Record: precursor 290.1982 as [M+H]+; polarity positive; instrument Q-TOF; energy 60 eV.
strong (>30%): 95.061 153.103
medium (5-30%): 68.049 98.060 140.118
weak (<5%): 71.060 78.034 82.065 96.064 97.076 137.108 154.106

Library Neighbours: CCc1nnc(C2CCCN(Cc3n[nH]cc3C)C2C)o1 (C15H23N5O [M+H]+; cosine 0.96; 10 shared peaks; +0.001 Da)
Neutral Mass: 289.1903
Formula: C15H23N5O
Fragments: 153.103 C8H13N2O+, 140.118 C7H14N3+, 97.076 C5H9N2+, 95.061 C5H7N2+, 68.049 C4H6N+
Smiles: CCc1nnc(C2CCCN(CCc3cn[nH]c3)C2C)o1
Name: (2S,3S)-3-(5-ethyl-1,3,4-oxadiazol-2-yl)-2-methyl-1-[2-(1H-pyrazol-4-yl)ethyl]piperidine
